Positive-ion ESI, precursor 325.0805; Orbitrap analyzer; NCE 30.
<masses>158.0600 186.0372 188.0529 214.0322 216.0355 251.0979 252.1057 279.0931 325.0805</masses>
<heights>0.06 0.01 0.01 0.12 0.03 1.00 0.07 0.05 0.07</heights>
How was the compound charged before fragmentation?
[M+H]+
Neutral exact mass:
324.0733
Formula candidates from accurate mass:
C18H13FN2OS (-0.1 ppm), C8H11F3N8OS (+1.1 ppm), C14H22Cl2O2S (+4.5 ppm), C7H16ClF3N6OS (-4.5 ppm); 41 CHNOPSFCl formulas within 5 ppm
Formula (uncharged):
C18H13FN2OS
Assign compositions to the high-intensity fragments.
252.1057 C16H13FN2+; 251.0979 C16H12FN2+; 214.0322 C12H8NOS+
Proposed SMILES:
O=C1CSC(c2ccc3ccccc3n2)N1c1ccc(F)cc1
